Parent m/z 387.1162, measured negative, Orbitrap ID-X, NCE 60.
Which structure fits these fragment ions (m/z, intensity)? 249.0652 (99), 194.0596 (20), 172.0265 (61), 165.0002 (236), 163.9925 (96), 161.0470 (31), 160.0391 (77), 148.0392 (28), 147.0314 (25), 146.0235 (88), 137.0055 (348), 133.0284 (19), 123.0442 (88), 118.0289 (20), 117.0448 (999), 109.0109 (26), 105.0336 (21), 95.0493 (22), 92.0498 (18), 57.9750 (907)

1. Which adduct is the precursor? [M-H]-
2. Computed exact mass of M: 388.1245
3. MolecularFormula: C23H20N2O2S
4. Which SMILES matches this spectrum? Oc1ccc(-c2csc(=Nc3ccccc3)n2CCc2ccccc2)c(O)c1
